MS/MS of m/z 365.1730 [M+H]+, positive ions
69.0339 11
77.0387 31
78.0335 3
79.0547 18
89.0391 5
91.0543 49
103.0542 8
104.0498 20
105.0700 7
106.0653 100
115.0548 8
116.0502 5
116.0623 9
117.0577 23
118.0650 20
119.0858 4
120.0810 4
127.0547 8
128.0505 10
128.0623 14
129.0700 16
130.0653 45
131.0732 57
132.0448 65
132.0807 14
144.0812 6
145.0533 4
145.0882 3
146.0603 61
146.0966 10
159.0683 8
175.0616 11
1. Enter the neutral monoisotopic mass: 364.1648
2. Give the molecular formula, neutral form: C19H20N6O2
3. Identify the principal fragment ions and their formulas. 146.0603 C9H8NO+; 132.0448 C8H6NO+; 131.0732 C9H9N+; 130.0653 C9H8N+; 117.0577 C8H7N+; 106.0653 C7H8N+; 91.0543 C7H7+; 77.0387 C6H5+
4. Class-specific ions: 91.0543 = benzyl/tropylium; 77.0387 = phenyl
5. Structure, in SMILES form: Cc1cc(C)n2nc(C(=O)NCc3cccc(NC(=O)C4CC4)c3)nc2n1
6. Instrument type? Bruker timsTOF Pro 2
7. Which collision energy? 60 eV
8. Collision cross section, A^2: 185.6
